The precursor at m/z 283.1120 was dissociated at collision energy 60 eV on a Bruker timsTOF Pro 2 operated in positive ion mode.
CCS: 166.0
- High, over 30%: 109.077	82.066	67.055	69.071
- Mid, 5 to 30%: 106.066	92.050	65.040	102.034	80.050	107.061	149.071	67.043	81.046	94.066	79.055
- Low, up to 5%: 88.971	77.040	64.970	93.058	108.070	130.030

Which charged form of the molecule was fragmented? [M+H-CH3OH]+
Monoisotopic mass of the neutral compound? 314.1300
Deduce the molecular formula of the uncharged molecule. C14H22N2O4S
Note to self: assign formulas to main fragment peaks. 109.077 C6H9N2+; 69.071 C5H9+; 67.055 C5H7+
Contained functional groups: sulfone; methoxy
Top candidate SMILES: COC1(c2noc(CS(=O)(=O)C3CCCC3)n2)CCCC1
